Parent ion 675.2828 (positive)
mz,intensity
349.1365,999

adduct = [2M+Na]+
formula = C16H23FN2O2S
instrument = Bruker timsTOF Pro 2
collision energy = 40 eV
ccs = 249.1
